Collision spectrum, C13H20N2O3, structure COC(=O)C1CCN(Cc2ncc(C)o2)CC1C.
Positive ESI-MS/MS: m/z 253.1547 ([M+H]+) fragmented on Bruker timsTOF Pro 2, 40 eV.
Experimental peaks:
>30%	127.076 [C7H11O2+] 170.118 [C9H16NO2+]
5-30%	81.070 [C6H9+] 95.049 [C6H7O+] 110.097 [C7H12N+]
<5%	67.054 [C5H7+] 71.049 [C4H7O+] 85.066 [C5H9O+] 96.045 [C5H6NO+] 138.092 [C8H12NO+] 140.107 [C8H14NO+] 141.091 [C8H13O2+]
